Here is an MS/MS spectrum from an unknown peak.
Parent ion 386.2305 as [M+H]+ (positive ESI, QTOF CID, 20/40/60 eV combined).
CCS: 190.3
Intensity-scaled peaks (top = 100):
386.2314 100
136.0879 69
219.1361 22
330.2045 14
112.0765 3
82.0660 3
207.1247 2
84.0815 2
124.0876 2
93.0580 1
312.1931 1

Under [M+H]+, neutral M equals 386.2305 - 1.0073 = 385.2232 Da.
formula_candidates=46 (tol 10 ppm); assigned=C19H27N7O2; error=+1.6 ppm; rdbe=10
The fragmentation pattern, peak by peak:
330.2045 C16H24N7O+, loss of C3H4O
219.1361 C10H15N6+, loss of C9H13NO2
136.0879 C7H10N3+, loss of C12H18N4O2
Structural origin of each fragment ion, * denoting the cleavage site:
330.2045 *N1CCCC(C(=O)Nc2cnn(Cc3nnc4n3CCCC4)c2)C1
219.1361 *Nc1cnn(Cc2nnc3n2CCCC3)c1
136.0879 *Cc1nnc2n1CCCC2
Solution: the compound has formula C19H27N7O2 and SMILES CCC(=O)N1CCCC(C(=O)Nc2cnn(Cc3nnc4n3CCCC4)c2)C1.
